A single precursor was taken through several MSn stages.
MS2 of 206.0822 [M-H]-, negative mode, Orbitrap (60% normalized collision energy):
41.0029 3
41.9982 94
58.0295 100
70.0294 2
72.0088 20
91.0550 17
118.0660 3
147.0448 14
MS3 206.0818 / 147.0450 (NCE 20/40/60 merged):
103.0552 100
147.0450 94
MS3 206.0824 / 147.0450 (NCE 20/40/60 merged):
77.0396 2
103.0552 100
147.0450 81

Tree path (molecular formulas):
C11H12NO3-, minus C2H5NO gives C9H7O2-
C11H12NO3-, minus C2H5NO gives C9H7O2-
{"formula": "C11H13NO3", "np_class": "Amino acids and Peptides; Small peptides; Dipeptides", "smiles": "CC(=O)NC(Cc1ccccc1)C(=O)O", "name": "N-Acetyl-DL-phenylalanine"}
